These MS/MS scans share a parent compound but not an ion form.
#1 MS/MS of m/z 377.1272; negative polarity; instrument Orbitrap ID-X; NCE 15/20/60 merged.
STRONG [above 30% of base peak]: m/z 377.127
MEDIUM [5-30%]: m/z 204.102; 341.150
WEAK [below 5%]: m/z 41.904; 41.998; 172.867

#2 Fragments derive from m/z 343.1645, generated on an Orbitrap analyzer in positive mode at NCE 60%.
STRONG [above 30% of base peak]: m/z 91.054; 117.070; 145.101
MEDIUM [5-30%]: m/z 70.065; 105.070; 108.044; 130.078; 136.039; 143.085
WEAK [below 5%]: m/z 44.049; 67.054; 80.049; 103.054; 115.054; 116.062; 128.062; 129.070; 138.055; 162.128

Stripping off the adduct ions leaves 342.1578 from 377.1272 as [M+Cl]-, 342.1572 from 343.1645 as [M+H]+.
What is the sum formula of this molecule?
C19H22N2O4
Which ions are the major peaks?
from the [M+Cl]- precursor, 341.150 C19H21N2O4-, 204.102 C12H14NO2-, 41.998 CNO-
In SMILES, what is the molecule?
CC(O)(CCc1ccccc1)CNC(=O)Nc1ccc2c(c1)OCO2
